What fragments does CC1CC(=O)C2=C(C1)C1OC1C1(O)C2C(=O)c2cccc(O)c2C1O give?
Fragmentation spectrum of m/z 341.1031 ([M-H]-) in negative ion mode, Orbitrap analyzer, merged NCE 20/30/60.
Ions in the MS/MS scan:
- intermediate [5 to 30%]: 145.0294 / 149.0244 / 175.0762 / 253.0496 / 261.0545 / 277.0856 / 294.0885
- dominant [over 30%]: 191.0711 / 279.1013 / 295.0960 / 323.0905 / 341.1007
